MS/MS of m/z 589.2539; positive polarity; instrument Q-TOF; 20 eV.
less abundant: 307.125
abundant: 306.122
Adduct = [2M+Na]+
Formula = C16H17N3O2
Fragments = 306.122 C16H17N3NaO2+
